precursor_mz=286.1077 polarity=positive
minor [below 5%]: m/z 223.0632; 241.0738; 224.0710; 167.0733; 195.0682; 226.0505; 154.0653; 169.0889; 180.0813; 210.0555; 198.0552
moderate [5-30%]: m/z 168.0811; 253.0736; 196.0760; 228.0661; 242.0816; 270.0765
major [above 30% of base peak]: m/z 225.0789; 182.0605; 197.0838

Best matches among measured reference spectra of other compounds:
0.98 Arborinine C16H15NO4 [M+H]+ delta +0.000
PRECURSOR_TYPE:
[M+H]+
Possible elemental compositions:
C8H17ClFN5O3 (+0.1 ppm), C16H15NO4 (+1.1 ppm), C10H21Cl2N3O2 (-2.3 ppm), C11H16ClN5O2 (+4.1 ppm); 14 CHNOPSFCl formulas within 5 ppm
Formula:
C16H15NO4
Parent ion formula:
C16H16NO4+
Which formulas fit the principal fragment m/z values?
253.0736 C15H11NO3+; 228.0661 C13H10NO3+; 225.0789 C14H11NO2+; 197.0838 C13H11NO+; 196.0760 C13H10NO+
Can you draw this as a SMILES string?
COc1cc2c(c(OC)c1O)c(=O)c1ccccc1n2C
Instrument:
Orbitrap ID-X
Energy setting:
NCE 60%
